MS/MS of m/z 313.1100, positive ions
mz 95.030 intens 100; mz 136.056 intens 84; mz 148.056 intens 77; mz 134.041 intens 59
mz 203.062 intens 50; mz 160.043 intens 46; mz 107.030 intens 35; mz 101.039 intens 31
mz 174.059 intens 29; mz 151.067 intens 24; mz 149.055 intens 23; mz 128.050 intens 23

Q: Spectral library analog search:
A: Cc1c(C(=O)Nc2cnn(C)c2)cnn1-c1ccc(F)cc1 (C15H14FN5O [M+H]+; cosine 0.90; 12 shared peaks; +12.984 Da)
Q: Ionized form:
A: [M+H]+
Q: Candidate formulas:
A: C17H17N2O2P (-0.1 ppm), C13H22F2O2S2 (-0.7 ppm), C16H13FN4O2 (+1.5 ppm), C18H16O5 (+9.5 ppm), C13H23ClFO3P (-9.7 ppm); 50 CHNOPSFCl formulas within 10 ppm
Q: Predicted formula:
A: C16H13FN4O2
Q: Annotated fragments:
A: 203.062 C11H8FN2O+; 174.059 C10H7FN2+; 160.043 C9H5FN2+; 95.030 C6H4F+
Q: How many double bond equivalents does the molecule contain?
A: 12
Q: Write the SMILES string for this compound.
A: Cc1c(C(=O)Nc2cccnc2O)cnn1-c1ccc(F)cc1
Q: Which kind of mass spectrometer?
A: Bruker timsTOF Pro 2
Q: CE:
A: 60 eV
Q: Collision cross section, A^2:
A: 175.1
